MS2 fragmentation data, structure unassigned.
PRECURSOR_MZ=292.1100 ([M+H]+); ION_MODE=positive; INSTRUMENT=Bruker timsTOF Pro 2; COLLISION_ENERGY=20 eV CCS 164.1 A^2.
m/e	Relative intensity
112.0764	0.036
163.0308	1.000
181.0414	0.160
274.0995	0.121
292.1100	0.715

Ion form [M+H]+; neutral M computed as 292.1100 - 1.0073 = 291.1027.
36 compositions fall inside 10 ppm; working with C14H14FN3O3 (+2.8 ppm; RDBE 9).
Peak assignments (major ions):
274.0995 C14H13FN3O2+, loss of water (H2O)
163.0308 C8H4FN2O+, loss of C6H11NO2
112.0764 C6H10NO+, loss of C8H5FN2O2
On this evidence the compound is 1-(6-fluoro-1H-1,3-benzodiazole-4-carbonyl)piperidine-3-carboxylic acid (C14H14FN3O3), SMILES O=C(O)C1CCCN(C(=O)c2cc(F)cc3[nH]cnc23)C1.
